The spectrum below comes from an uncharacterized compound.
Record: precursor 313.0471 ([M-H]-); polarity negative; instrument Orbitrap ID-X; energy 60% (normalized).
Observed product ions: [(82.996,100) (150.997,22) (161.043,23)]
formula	C16H14N2OS2
smiles	Cc1ccc(C)c(-c2csc(NC(=O)c3cccs3)n2)c1
